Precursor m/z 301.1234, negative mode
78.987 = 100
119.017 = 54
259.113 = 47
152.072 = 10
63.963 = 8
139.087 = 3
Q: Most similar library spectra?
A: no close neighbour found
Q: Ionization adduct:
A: [M-H]-
Q: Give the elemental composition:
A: C13H22N2O4S
Q: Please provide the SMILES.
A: CC(=O)N1CCCCC1C(=O)NCC1(S(C)(=O)=O)CC1
Q: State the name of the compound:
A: 1-acetyl-N-[(1-methanesulfonylcyclopropyl)methyl]piperidine-2-carboxamide
Q: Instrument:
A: Bruker timsTOF Pro 2
Q: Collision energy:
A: 40 eV
Q: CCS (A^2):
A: 168.7
